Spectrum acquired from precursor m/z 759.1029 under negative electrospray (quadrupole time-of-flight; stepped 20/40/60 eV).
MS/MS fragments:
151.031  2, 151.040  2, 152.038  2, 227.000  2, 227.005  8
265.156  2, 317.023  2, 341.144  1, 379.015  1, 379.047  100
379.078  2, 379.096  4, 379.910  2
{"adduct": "[2M-H]-", "formula": "C16H11F3N4O2S", "smiles": "Cc1nn(C)c2sc(C(=O)Nc3ccc4oc(C(F)(F)F)nc4c3)cc12"}
